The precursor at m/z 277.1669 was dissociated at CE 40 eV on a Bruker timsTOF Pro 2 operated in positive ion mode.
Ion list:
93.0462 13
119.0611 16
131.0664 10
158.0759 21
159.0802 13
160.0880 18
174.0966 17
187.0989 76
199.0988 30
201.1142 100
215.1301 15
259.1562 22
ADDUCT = [M+H]+
FORMULA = C14H20N4O2
SMILES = Cc1cnn(-c2cccc(N(CCO)CCCO)n2)c1
NAME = 3-[(2-hydroxyethyl)[6-(4-methyl-1H-pyrazol-1-yl)pyridin-2-yl]amino]propan-1-ol
